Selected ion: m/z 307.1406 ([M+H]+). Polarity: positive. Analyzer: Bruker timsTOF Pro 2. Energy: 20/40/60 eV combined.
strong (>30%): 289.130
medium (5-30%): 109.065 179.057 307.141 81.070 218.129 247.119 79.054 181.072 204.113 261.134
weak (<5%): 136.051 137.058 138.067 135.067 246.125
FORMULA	C14H18N4O4
SMILES	Cn1c(=O)[nH]c(=O)c2[nH]c(CC3(CC(=O)O)CCCC3)nc21
NAME	2-{1-[(3-methyl-2,6-dioxo-2,3,6,7-tetrahydro-1H-purin-8-yl)methyl]cyclopentyl}acetic acid
